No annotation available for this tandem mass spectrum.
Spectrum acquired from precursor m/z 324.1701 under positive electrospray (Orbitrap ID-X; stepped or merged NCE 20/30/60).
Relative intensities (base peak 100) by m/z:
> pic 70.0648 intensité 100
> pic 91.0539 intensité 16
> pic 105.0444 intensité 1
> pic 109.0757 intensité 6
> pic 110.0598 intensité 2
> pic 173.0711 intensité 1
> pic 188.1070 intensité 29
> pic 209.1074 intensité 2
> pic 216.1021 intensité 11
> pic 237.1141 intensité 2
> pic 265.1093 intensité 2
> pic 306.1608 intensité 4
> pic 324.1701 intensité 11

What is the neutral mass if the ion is [M+H]+? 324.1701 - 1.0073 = 323.1628 Da.
At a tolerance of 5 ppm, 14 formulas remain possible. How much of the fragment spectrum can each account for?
C9H19F2N9O2 -0.5 ppm, 99%
C14H22ClN7 +0.9 ppm, 94%
C19H21N3O2 -1.7 ppm, 100%
C10H23FN7O2P -2.1 ppm, 98%
Given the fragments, C19H21N3O2 is the most plausible formula (-1.7 ppm; RDBE 11).
Assign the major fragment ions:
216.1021 C13H14NO2+, loss of C6H8N2
188.1070 C12H14NO+, loss of C7H8N2O
109.0757 C6H9N2+, loss of C13H13NO2
91.0539 C7H7+, loss of C12H15N3O2; benzyl/tropylium
70.0648 C4H8N+, loss of C15H14N2O2; pyrrolinium (proline/pyrrolidine immonium)
Suggested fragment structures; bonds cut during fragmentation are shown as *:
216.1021 *C(=O)C1CCCN1C(=O)Cc1ccccc1
188.1070 *C1CCCN1C(=O)Cc1ccccc1
109.0757 *Nc1cccc(C)n1
91.0539 *Cc1ccccc1
Final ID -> Cc1cccc(NC(=O)C2CCCN2C(=O)Cc2ccccc2)n1 | C19H21N3O2
Stereochemistry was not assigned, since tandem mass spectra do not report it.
